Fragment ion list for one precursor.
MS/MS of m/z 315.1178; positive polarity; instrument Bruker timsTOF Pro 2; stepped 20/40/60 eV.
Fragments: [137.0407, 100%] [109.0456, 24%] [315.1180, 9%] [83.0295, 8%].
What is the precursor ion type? [M+H]+. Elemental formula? C14H19FN2O3S. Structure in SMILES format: Cc1ccc(C(=O)N2CCN(S(C)(=O)=O)C(C)C2)c(F)c1.
